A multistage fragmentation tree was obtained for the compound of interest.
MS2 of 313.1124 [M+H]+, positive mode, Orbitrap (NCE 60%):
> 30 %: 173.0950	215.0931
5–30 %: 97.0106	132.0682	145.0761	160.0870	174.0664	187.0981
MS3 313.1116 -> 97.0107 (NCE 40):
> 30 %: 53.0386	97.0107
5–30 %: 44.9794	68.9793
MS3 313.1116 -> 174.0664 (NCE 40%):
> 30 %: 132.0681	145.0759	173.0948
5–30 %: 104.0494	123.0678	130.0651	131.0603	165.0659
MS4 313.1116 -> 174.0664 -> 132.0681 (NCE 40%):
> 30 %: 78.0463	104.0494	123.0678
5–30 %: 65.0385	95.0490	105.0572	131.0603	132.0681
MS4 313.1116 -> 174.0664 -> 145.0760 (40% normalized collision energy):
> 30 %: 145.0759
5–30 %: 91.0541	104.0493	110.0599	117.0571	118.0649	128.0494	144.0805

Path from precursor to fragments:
C16H17N4OS+ -(C11H12N4O)-> C5H5S+
{"formula": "C16H16N4OS", "smiles": "Cn1cc(-c2cc(CNC(=O)Cc3cccs3)ccn2)cn1"}
